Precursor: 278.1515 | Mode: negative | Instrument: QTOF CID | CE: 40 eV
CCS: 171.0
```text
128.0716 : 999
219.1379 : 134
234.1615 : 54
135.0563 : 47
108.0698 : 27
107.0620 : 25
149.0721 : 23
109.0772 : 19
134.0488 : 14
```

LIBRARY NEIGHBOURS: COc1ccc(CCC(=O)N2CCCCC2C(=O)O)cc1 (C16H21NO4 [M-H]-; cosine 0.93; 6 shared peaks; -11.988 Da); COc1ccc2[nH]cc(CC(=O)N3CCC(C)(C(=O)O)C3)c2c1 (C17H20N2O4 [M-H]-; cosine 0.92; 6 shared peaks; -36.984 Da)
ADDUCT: [M-H]-
FORMULA: C14H21N3O3
FRAGMENTS: 234.1615 C13H20N3O-; 135.0563 C7H7N2O-; 128.0716 C6H10NO2-
SMILES: Cc1nn(C)c(C)c1CC(=O)N1CCC(C(=O)O)CC1
